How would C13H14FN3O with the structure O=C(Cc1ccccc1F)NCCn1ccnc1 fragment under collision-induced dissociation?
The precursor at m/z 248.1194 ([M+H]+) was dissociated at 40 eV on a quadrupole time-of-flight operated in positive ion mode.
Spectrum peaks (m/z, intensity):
109.0456 100 C7H6F+
180.0829 22 C10H11FNO+
